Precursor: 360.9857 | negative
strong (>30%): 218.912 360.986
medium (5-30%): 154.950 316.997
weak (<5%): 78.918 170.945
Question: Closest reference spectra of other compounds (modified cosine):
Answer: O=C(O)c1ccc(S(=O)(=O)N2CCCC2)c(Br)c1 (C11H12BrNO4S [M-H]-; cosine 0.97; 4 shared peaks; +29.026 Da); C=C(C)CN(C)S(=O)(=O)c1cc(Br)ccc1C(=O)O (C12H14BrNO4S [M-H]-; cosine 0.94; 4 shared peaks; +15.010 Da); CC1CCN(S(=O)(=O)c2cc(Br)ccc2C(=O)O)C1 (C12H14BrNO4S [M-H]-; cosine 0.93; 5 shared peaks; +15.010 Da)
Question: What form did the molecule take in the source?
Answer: [M-H]-
Question: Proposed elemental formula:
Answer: C12H15BrN2O4S
Question: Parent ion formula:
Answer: C12H14BrN2O4S-
Question: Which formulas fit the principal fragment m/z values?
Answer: 316.997 C11H14BrN2O2S-; 218.912 C6H4BrO2S-; 154.950 C6H4Br-
Question: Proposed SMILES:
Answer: CN1CCN(S(=O)(=O)c2ccc(C(=O)O)cc2Br)CC1
Question: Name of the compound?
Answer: 3-bromo-4-[(4-methylpiperazin-1-yl)sulfonyl]benzoic acid
Question: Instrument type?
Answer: Bruker timsTOF Pro 2
Question: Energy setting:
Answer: 20 eV
Question: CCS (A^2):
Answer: 185.4
